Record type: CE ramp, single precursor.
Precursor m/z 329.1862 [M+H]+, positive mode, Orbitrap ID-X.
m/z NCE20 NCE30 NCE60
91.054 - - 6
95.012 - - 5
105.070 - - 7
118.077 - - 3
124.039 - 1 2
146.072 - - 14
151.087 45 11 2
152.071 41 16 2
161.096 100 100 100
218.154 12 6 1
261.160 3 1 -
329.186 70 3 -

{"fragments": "218.154 C14H20NO+, 161.096 C11H13O+, 152.071 C8H10NO2+, 151.087 C8H11N2O+, 146.072 C10H10O+", "formula": "C19H24N2O3", "smiles": "CC(C)(C)c1ccc(C(=O)NCCCNC(=O)c2ccco2)cc1"}
